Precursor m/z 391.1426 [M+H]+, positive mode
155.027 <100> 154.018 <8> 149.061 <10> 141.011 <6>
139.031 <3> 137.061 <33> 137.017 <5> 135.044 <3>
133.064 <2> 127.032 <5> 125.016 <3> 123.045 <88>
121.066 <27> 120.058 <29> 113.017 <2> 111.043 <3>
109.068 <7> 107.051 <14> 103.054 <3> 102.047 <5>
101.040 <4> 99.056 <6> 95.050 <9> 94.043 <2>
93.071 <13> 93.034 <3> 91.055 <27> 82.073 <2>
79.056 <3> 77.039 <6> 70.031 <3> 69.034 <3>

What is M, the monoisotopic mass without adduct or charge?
390.1346
Formula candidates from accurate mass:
C20H23ClN2O4 (+1.8 ppm), C16H27ClF3O3P (+3.8 ppm), C12H20FN8O4P (+6.2 ppm); 142 CHNOPSFCl formulas within 10 ppm
Write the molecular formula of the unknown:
C20H23ClN2O4
Informative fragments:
107.051 = hydroxybenzyl; 91.055 = benzyl/tropylium
Predicted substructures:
phenol, urea, benzene ring, aryl chloride
Any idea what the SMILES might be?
CCOc1ccc(Cl)cc1CCNC(=O)N1CCOc2cc(O)ccc2C1
State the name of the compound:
N-[2-(5-chloro-2-ethoxyphenyl)ethyl]-8-hydroxy-2,3,4,5-tetrahydro-1,4-benzoxazepine-4-carboxamide
Instrument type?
Bruker timsTOF Pro 2
Collision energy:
60 eV
Collision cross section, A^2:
180.8
